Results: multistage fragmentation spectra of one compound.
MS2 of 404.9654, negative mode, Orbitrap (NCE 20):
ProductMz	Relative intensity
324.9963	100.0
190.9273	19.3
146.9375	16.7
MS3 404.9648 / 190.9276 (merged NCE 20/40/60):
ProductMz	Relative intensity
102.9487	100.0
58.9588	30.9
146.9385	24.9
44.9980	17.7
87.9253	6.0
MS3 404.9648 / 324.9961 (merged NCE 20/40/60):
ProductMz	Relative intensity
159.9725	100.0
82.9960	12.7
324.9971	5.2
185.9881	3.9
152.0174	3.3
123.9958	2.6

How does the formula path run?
C15H12Cl3N2O3S-, minus CHClO2 gives C14H11Cl2N2OS-
ADDUCT: [M+Cl]-
FORMULA: C15H12Cl2N2O3S
SMILES: O=C(NCC1CN(c2ccc(Cl)c(Cl)c2)C(=O)O1)c1cccs1
